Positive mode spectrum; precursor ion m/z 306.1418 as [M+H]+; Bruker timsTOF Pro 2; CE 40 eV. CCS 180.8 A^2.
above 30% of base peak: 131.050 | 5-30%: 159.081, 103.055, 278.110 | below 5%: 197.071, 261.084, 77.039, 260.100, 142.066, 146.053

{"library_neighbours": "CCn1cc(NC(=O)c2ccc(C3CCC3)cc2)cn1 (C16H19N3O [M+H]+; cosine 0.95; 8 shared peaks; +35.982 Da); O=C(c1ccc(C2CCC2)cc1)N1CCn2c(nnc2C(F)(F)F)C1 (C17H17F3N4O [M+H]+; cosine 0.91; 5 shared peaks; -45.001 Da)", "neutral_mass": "305.1340", "formula": "C16H17F2N3O", "fragments": "278.110 C14H14F2N3O+; 197.071 C12H9N2O+; 159.081 C11H11O+; 131.050 C9H7O+; 103.055 C8H7+", "diagnostic_ions": "77.039 = phenyl", "groups": "amide, benzene ring, pyrazole", "smiles": "O=C(Nc1cnn(CC(F)F)c1)c1ccc(C2CCC2)cc1"}
